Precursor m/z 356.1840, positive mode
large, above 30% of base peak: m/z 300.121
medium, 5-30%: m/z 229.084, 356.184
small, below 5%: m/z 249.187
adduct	[M+Na]+
candidate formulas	C12H24F5N5 (-1.2 ppm), C19H27NO4 (+2.3 ppm), C17H32FNS2 (-3.7 ppm); 20 CHNOPSFCl formulas within 10 ppm
formula	C19H27NO4
fragments	300.121 C15H19NNaO4+, 229.084 C12H14NaO3+
smiles	CN(CC(=O)OC(C)(C)C)C(=O)C1(c2ccccc2)CCOCC1
instrument	Bruker timsTOF Pro 2
collision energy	20 eV
ccs	262.3
